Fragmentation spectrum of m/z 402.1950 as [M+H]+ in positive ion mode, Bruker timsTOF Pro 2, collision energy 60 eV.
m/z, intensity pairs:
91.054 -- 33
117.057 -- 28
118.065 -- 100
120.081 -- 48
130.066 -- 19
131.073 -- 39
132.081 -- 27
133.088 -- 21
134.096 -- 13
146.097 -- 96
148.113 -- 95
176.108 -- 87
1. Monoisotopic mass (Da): 401.1870
2. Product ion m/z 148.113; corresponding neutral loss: C12H15ClN2O2
3. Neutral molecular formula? C22H28ClN3O2
4. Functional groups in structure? amide; tertiary amine; aniline nitrogen; benzene ring; morpholine; aryl chloride
5. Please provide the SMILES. CN(CCC(=O)NCc1ccccc1Cl)Cc1ccccc1N1CCOCC1
